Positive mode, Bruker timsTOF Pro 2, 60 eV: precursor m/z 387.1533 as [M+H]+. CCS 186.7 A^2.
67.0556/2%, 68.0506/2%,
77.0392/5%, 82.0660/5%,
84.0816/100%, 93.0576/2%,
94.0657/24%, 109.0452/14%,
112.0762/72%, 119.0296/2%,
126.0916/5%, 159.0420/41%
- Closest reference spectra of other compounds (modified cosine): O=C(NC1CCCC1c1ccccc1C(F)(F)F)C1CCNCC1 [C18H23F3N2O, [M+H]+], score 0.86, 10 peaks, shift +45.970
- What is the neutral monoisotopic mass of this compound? 386.1453
- Anyone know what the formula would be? C18H21F3N2O4
- Any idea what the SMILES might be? CC(=O)N1CCC(C(=O)N(CC(=O)O)Cc2ccc(C(F)(F)F)cc2)CC1
- Which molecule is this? 2-[1-(1-acetylpiperidin-4-yl)-N-{[4-(trifluoromethyl)phenyl]methyl}formamido]acetic acid
